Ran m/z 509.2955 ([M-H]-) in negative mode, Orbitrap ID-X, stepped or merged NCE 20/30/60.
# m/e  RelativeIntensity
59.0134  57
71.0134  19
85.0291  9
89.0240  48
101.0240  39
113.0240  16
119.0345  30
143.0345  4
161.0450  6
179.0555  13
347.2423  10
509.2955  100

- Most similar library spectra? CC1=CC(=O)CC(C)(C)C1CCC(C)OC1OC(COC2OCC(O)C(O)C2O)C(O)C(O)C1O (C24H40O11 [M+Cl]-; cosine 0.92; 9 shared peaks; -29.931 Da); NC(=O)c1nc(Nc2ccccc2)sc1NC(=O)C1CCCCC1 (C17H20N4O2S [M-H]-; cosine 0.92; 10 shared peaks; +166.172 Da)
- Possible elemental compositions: C29H42N4O2S (-0.1 ppm), C21H44ClFN8OS (-0.7 ppm), C24H46O11 (-2.4 ppm); 68 CHNOPSFCl formulas within 5 ppm
- What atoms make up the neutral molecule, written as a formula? C24H46O11
- Structurally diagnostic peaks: 113.0240 = hexuronic-acid or hexose ring fragment, 59.0134 = acetate or sugar cross-ring ion
- What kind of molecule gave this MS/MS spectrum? Lipids and lipid-like molecules > Fatty Acyls > Fatty acyl glycosides
- 2D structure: CCCCCCCCCCCCOC1OC(CO)C(OC2OC(CO)C(O)C(O)C2O)C(O)C1O
